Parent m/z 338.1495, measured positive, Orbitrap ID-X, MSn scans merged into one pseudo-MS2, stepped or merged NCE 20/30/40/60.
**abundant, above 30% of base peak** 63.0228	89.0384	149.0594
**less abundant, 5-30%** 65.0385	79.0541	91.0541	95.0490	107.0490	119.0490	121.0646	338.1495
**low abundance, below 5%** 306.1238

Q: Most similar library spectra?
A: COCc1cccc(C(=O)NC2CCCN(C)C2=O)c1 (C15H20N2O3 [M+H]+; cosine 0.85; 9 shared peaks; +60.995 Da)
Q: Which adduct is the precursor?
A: [M+H]+
Q: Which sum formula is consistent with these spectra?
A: C19H19N3O3
Q: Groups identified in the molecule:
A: amide, methoxy, benzene ring, pyrimidine
Q: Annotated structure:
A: C(=O)(c1cccc(COC)c1)N(C)Cc1nc(=O)c2ccccc2[nH]1
